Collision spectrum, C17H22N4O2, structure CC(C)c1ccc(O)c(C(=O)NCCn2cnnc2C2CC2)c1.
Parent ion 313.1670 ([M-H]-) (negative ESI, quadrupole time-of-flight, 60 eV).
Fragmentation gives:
peak_mz: [81.0330, 107.0496, 108.0568]
I: [3, 5, 100]
CCS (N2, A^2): 184.8
